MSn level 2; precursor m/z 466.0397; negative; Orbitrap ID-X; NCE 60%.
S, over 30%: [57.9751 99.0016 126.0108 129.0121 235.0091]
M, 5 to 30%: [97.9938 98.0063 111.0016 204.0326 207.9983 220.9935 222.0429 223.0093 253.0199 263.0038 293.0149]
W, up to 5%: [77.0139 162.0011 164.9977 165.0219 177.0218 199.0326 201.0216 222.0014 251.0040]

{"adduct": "[M+HCOO]-", "formula": "C19H17Cl2N3O2S", "fragments": "162.0011 C8H4NOS-, 111.0016 C4H3N2S-, 99.0016 C3H3N2S-, 97.9938 C3H2N2S-, 57.9751 CNS-", "smiles": "O=C(CSc1ncc(CO)n1Cc1ccc(Cl)cc1)Nc1cccc(Cl)c1"}
